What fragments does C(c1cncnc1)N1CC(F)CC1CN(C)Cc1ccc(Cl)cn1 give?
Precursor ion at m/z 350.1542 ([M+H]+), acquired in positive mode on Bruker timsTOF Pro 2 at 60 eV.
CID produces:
low abundance (below 5%): 80.0496 126.0114. less abundant (5-30%): 66.0340 194.1088. abundant (above 30% of base peak): 93.0449.
CCS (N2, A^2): 174.4
